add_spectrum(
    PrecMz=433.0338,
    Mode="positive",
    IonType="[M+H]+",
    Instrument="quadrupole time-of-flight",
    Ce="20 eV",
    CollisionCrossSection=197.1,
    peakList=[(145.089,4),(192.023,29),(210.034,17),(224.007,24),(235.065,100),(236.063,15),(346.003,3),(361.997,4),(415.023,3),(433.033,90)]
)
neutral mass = 432.0256
precursor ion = C18H18BrN4O2S+
formula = C18H17BrN4O2S
groups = amide, benzene ring, morpholine, pyrazole, thiazole, aryl bromide
smiles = Cn1cc(-c2nc(C(=O)N3CCOC(c4ccc(Br)cc4)C3)cs2)cn1
